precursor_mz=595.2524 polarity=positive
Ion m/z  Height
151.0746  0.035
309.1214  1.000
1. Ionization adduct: [2M+Na]+
2. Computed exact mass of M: 286.1317
3. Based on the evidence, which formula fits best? C16H18N2O3
4. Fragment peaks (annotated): 309.1214 C16H18N2NaO3+, 151.0746 C9H11O2+
5. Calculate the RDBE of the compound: 9
6. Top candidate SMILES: COc1ccc(CN(C)C(=O)c2ccccn2)c(OC)c1
7. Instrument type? Bruker timsTOF Pro 2
8. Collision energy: 20/40/60 eV combined
9. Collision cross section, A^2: 244.6
